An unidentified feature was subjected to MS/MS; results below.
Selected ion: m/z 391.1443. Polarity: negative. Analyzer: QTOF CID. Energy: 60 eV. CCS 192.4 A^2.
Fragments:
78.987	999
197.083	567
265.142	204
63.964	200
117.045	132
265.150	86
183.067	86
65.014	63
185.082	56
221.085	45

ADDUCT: [M+HCOO]-
FORMULA: C17H22N4O2S
SMILES: CS(=O)(=O)C1CCCN(c2cc(Nc3ccccc3)ncn2)CC1
NAME: 6-(4-methanesulfonylazepan-1-yl)-N-phenylpyrimidin-4-amine
